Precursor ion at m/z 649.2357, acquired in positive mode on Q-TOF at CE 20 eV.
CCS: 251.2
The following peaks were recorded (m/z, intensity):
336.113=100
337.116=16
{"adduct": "[2M+Na]+", "formula": "C17H16FN3O2"}
